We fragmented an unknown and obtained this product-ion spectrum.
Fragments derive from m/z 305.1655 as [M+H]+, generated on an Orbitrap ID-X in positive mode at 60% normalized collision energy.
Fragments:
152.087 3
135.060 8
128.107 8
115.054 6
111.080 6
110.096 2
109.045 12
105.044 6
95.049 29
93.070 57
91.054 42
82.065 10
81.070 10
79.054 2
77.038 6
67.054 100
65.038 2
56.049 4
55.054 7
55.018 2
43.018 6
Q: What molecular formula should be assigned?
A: C17H21FN2O2
Q: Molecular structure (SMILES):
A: O=C(NC1CC1c1cccc(F)c1)N1C2CCC1C(CO)C2
